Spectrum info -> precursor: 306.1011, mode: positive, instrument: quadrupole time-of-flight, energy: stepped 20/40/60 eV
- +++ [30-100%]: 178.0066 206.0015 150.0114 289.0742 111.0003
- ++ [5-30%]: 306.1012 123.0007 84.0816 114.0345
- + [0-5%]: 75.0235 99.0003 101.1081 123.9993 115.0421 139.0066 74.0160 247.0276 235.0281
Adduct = [M+H]+
Candidate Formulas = C15H16ClN3O2 (+2.4 ppm), C9H18ClF2N3O4 (-5.1 ppm), C12H20ClN3O2S (-8.7 ppm), C8H21ClFN5S2 (+8.9 ppm); 49 CHNOPSFCl formulas within 10 ppm
Formula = C15H16ClN3O2
Fragments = 289.0742 C15H14ClN2O2+; 206.0015 C10H5ClNO2+; 178.0066 C9H5ClNO+; 150.0114 C8H5ClN+; 111.0003 C6H4Cl+
Neutral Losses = H3N (ammonia) to 289.0742
Smiles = c1cc(-c2nocc2C(=O)N2CCC(N)CC2)ccc1Cl
